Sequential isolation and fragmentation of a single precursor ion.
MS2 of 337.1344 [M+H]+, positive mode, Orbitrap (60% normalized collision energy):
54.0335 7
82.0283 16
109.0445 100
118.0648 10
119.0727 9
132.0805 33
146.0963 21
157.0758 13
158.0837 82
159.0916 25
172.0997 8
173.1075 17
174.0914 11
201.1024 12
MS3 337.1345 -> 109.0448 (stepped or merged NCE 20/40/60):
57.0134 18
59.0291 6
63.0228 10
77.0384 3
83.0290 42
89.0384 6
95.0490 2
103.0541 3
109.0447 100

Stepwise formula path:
C20H18FN2O2+ -(C13H12N2O2)-> C7H6F+
What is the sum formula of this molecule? C20H17FN2O2. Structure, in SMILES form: Cc1cc(-c2ccc3c(c2)CCN3C(=O)Cc2ccc(F)cc2)on1. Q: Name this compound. 2-(4-FLUOROPHENYL)-1-[5-(3-METHYL-1,2-OXAZOL-5-YL)-2,3-DIHYDRO-1H-INDOL-1-YL]ETHAN-1-ONE.
